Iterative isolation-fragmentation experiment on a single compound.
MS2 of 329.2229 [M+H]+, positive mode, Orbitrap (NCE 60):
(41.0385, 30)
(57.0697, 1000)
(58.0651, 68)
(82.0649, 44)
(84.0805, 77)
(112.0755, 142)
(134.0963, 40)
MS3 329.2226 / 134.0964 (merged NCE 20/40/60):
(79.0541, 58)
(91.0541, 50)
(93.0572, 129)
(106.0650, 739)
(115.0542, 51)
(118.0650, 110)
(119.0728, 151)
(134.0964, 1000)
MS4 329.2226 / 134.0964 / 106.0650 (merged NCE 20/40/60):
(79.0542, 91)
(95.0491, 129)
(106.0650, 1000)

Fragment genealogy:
C20H29N2O2+, minus C11H17NO2 gives C9H12N+, minus C2H4 gives C7H8N+
formula	C20H28N2O2
smiles	CC1Cc2ccccc2N1C(=O)C1CCN(C(=O)C(C)(C)C)CC1
